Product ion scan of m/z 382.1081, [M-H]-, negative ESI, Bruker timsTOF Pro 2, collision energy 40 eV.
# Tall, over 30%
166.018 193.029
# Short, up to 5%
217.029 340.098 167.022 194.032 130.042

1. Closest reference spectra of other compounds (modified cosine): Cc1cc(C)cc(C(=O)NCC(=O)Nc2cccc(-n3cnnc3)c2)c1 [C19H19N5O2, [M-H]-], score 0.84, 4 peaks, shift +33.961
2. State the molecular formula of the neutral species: C19H18ClN5O2
3. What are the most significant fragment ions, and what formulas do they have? 217.029 C10H6ClN4-, 193.029 C8H6ClN4-
4. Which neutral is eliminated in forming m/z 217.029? C9H11NO2
5. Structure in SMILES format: CC(=O)NC(CC(=O)Nc1cc(Cl)ccc1-n1cncn1)c1ccccc1
